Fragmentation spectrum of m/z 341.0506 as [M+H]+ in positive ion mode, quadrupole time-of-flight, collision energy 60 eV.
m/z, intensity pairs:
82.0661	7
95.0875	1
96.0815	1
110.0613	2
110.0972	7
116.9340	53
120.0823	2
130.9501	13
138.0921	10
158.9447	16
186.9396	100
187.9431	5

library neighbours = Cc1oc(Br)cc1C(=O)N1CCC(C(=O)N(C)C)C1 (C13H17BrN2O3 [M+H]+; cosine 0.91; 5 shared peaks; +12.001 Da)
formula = C14H17BrN2O3
fragments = 186.9396 C6H4BrO2+; 158.9447 C5H4BrO+; 116.9340 C3H2Br+
smiles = O=C1C(NC(=O)c2cc(Br)oc2C)CC2CCCCN12
name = 5-bromo-2-methyl-N-(3-oxo-octahydroindolizin-2-yl)furan-3-carboxamide
